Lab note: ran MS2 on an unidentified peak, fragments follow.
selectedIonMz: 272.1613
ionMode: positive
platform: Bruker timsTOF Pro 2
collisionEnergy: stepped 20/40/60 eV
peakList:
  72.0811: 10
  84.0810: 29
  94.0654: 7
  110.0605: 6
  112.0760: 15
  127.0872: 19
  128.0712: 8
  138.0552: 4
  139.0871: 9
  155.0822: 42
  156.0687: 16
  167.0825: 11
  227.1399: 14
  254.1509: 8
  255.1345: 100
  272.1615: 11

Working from [M+H]+: M = 272.1613 - 1.0073 = 271.1540 Da.
There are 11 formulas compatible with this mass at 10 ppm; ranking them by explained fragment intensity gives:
C12H21N3O4 +3.0 ppm, 95%
C10H23F2N3OS +3.8 ppm, 54%
C7H22ClN7O2 +6.2 ppm, 41%
Second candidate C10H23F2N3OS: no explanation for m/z 155.0822. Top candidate C12H21N3O4: C7H11N2O2+.
We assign C12H21N3O4, which fits the MS/MS peaks best (+3.0 ppm; RDBE = 4).
The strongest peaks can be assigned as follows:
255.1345 C12H19N2O4+, loss of ammonia (H3N)
227.1399 C11H19N2O3+, loss of formamide (or NH3 + CO) (CH3NO)
167.0825 C8H11N2O2+, loss of C4H11NO2
155.0822 C7H11N2O2+, loss of C5H11NO2
139.0871 C7H11N2O+, loss of C5H11NO3
127.0872 C6H11N2O+, loss of C6H11NO3
112.0760 C6H10NO+, loss of C6H12N2O3
84.0810 C5H10N+, loss of C7H12N2O4; tetrahydropyridinium (piperidine type)
72.0811 C4H10N+, loss of C8H12N2O4
This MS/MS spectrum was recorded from CC(C)N(CC(=O)O)C(=O)C1CCCN(C(N)=O)C1, which has the formula C12H21N3O4.
